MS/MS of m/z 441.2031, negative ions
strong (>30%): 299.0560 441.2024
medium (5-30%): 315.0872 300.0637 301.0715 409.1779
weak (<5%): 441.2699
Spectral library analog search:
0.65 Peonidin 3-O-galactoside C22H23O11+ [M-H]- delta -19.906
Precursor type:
[M-H]-
What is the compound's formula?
C25H26N6O2
Annotated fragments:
409.1779 C24H21N6O-; 315.0872 C18H11N4O2-; 301.0715 C17H9N4O2-; 300.0637 C17H8N4O2-; 299.0560 C17H7N4O2-
Does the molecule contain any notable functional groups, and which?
methoxy, tertiary amine, aniline nitrogen, urea, benzene ring, pyrrolidine, pyrimidine
Any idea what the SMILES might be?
C#Cc1cccc(Nc2ncnc3cc(OC)c(NC(=O)N4CC5CCN(C)C5C4)cc23)c1
Assigned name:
Theliatinib
MS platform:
Orbitrap ID-X
Collision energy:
stepped or merged NCE 20/45/60
